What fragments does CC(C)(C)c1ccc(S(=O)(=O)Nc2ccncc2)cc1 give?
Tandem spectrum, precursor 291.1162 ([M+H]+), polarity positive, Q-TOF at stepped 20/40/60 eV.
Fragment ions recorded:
Ion m/z;rel. int.;Ion
67.042;11;
77.039;4;C6H5+
91.054;12;
93.045;4;C5H5N2+
94.053;29;C5H6N2+
105.070;12;
107.049;5;
115.055;3;C9H7+
117.070;4;C9H9+
133.102;10;C10H13+
157.007;5;C5H5N2O2S+
291.117;100;C15H19N2O2S+
